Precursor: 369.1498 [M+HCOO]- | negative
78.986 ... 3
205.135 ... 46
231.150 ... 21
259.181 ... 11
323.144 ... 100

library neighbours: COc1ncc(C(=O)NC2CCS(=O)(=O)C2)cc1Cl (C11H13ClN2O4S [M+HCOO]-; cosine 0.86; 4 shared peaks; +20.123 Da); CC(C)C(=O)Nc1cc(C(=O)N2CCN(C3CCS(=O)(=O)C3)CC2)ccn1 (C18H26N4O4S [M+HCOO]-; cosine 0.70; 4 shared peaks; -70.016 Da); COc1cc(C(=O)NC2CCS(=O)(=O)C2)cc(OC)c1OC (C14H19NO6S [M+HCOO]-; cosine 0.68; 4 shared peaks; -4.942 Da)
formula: C16H24N2O3S
rdbe: 6
groups: amide; sulfone; tertiary amine; benzene ring
smiles: Cc1cc(C)cc(C(C)NC(=O)CN2CCS(=O)(=O)CC2)c1
instrument: Bruker timsTOF Pro 2
collision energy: stepped 20/40/60 eV
ccs: 187.5
